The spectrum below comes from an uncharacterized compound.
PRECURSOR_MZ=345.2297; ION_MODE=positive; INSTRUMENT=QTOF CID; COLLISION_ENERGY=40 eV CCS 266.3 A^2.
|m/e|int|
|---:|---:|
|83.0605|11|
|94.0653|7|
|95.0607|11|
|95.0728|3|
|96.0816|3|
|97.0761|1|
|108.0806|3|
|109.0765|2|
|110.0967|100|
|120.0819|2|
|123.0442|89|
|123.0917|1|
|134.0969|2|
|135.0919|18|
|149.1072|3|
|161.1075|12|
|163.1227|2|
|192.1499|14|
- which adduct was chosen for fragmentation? [M+H]+
- Suggest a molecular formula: C19H28N4O2
- List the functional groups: amide; tertiary amine; piperidine; furan; imidazole
- Structure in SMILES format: Cc1coc(C)c1C(=O)N(C)CC1CCCN(C)C1c1cncn1C
